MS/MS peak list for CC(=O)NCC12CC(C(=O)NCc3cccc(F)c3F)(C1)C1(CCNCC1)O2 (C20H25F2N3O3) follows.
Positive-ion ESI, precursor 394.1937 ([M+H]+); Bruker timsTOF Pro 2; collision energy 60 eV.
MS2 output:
127.036|100 [C7H5F2+]
91.055|57
117.071|46
119.086|42
134.097|38
146.097|36
131.073|27 [C9H9N+]
162.092|24
145.075|23 [C9H9N2+]
115.055|23
174.092|20
130.067|16
